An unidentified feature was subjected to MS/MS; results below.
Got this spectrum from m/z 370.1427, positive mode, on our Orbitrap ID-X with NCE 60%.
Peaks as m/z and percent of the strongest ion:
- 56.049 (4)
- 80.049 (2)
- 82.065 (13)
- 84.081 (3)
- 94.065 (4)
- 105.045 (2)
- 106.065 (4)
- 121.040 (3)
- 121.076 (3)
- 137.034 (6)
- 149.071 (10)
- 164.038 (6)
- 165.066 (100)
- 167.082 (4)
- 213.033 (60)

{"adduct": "[M+H]+", "formula": "C16H23N3O5S", "groups": "ester; lactam; sulfonamide; piperidine", "smiles": "CCOC(=O)C1CCN(S(=O)(=O)c2cc3n(c2)CCCNC3=O)CC1", "name": "ETHYL 1-({1-OXO-1H,2H,3H,4H,5H-PYRROLO[1,2-A][1,4]DIAZEPIN-8-YL}SULFONYL)PIPERIDINE-4-CARBOXYLATE"}
